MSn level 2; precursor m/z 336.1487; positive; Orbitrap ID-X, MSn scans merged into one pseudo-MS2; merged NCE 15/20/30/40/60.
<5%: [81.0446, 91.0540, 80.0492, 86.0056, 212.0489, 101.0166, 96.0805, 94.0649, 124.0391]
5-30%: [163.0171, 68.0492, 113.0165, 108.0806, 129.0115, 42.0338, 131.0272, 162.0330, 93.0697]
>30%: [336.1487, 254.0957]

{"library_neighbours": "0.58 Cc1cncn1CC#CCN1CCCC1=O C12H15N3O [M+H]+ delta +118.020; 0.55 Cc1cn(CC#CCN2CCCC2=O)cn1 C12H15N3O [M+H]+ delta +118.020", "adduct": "[M+H]+", "formula": "C15H21N5O2S", "fragments": "254.0957 C11H16N3O2S+, 108.0806 C7H10N+, 68.0492 C4H6N+", "groups": "sulfonamide; piperidine; pyrrolidine; imidazole; pyrazole", "smiles": "c1nc(S(=O)(=O)N2C3CCC2CC(n2cc(C)cn2)C3)cn1C"}
